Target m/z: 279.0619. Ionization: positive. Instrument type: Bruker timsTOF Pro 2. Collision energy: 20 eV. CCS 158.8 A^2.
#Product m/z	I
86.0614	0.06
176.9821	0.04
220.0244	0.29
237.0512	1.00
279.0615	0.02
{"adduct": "[M+H]+", "neutral_mass": "278.0537", "candidate_formulas": "C10H12F2N2O3S (+3.4 ppm), C7H11ClF4N4O (-4.1 ppm), C10H7FN6O3 (-6.3 ppm), C11H5F3N6 (+6.6 ppm), C9H14N2O6S (-9.5 ppm); 54 CHNOPSFCl formulas within 10 ppm", "formula": "C10H12F2N2O3S", "smiles": "CC(=O)NCCNS(=O)(=O)c1ccc(F)c(F)c1"}
